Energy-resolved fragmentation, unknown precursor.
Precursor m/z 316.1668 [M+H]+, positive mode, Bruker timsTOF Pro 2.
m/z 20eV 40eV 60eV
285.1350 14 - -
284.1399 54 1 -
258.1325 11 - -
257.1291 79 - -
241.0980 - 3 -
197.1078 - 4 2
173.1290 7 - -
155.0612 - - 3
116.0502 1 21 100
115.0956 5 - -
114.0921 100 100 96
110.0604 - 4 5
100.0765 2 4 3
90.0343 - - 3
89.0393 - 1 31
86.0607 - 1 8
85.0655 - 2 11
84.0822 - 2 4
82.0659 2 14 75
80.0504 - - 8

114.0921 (C6H12NO+) is most intense at low collision energy but is overtaken by 116.0502 (C8H6N+) at high collision energy.
{"formula": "C17H21N3O3", "smiles": "CNC(=O)C1(COC)CCCN1C(=O)Cc1ccc(C#N)cc1"}
